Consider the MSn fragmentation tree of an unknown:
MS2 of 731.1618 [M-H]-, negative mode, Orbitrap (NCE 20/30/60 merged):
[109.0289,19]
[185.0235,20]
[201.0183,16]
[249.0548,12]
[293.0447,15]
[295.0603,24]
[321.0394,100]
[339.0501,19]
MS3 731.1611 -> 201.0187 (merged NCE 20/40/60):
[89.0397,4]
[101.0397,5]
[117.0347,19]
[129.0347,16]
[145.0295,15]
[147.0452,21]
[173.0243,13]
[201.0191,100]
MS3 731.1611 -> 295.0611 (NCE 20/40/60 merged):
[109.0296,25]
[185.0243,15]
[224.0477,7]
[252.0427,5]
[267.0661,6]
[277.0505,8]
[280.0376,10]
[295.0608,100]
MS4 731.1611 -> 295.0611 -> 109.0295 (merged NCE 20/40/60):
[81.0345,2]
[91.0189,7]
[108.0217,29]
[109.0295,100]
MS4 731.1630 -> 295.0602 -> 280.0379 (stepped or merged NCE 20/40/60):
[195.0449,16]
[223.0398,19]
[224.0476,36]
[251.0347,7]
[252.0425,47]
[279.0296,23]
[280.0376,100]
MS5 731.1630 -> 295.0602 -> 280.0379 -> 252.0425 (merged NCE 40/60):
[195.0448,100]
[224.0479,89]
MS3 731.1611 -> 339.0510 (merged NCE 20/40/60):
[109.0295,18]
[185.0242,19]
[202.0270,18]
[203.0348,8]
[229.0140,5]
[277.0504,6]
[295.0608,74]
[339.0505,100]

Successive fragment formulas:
C37H31O16- -(C26H26O12)-> C11H5O4-
C37H31O16- -(C20H20O11)-> C17H11O5- -(C11H6O3)-> C6H5O2-
C37H31O16- -(C20H20O11)-> C17H11O5- -(CH3)-> C16H8O5- -(CO)-> C15H8O4-
C37H31O16- -(C19H20O9)-> C18H11O7-
Formula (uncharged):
C37H32O16
SMILES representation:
COC(=O)C(Cc1ccc(O)c(O)c1)OC(=O)C=Cc1ccc(O)c2c1C(C(=O)OC(Cc1ccc(O)c(O)c1)C(=O)O)C(c1ccc(O)c(O)c1)O2
Name:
9'-Methyl lithospermate B
